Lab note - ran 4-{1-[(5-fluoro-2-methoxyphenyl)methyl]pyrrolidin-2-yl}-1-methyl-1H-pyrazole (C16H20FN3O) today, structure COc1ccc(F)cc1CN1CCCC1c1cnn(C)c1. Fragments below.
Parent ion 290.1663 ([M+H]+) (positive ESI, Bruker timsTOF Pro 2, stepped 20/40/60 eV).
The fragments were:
mz,intensity,formula
83.030,22,C5H4F+
89.039,3,C7H5+
91.054,3,C7H7+
94.066,2,C6H8N+
95.061,5,C5H7N2+
109.045,100,C7H6F+
111.061,9,C7H8F+
135.092,18,C8H11N2+
139.056,80,C8H8FO+
261.141,2,C15H18FN2O+
273.140,3,C16H18FN2O+
290.167,43,C16H21FN3O+
